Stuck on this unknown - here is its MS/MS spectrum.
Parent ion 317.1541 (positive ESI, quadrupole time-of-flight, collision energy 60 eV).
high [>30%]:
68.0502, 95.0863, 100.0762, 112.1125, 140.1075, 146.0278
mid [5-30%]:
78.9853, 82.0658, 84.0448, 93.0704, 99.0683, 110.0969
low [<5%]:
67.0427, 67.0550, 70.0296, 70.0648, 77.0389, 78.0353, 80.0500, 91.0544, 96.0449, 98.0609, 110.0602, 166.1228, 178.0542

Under [M+H]+, neutral M equals 317.1541 - 1.0073 = 316.1468 Da.
The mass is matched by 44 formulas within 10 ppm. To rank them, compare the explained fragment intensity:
C14H24N2O4S +3.6 ppm, 77%
C12H18F2N6O2 +2.8 ppm, 76%
C15H17FN6O +6.4 ppm, 76%
No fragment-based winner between C14H24N2O4S and C12H18F2N6O2; C14H24N2O4S is assigned (+3.6 ppm, RDBE 4).
Here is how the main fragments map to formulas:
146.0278 C5H8NO2S+, loss of C9H17NO2
140.1075 C8H14NO+, loss of C6H11NO3S
112.1125 C7H14N+, loss of C7H11NO4S
100.0762 C5H10NO+, loss of C9H15NO3S
68.0502 C4H6N+, loss of C10H19NO4S
Record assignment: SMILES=N1(S(C)(=O)=O)CC(OC)CC1C(=O)N1CC2CCCC2C1; formula=C14H24N2O4S
